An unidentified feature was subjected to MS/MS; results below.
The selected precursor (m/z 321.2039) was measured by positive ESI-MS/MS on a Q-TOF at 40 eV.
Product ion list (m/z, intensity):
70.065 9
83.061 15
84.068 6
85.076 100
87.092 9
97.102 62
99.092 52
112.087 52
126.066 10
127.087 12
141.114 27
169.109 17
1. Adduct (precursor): [M+H]+
2. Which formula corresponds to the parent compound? C15H24N6O2
3. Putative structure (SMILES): O=C(CC1CCCCC1)N1CCN(C(=O)Cn2cnnn2)CC1
